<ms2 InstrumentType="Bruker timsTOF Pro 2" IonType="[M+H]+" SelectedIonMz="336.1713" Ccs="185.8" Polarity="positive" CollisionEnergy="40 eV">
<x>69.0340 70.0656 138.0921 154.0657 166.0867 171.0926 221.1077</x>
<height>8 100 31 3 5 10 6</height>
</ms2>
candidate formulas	C20H21N3O2 (+1.9 ppm), C18H26NO3P (-3.0 ppm), C13H26FN5S2 (+7.9 ppm), C18H20F3N3 (+9.2 ppm); 36 CHNOPSFCl formulas within 10 ppm
formula	C20H21N3O2
fragments	221.1077 C15H13N2+, 171.0926 C11H11N2+, 138.0921 C8H12NO+, 70.0656 C4H8N+, 69.0340 C4H5O+
smiles	O=C(Nc1ccc(-c2ccccc2)cn1)C1CCCN1C(=O)C1CC1
name	1-cyclopropanecarbonyl-N-(5-phenylpyridin-2-yl)pyrrolidine-2-carboxamide
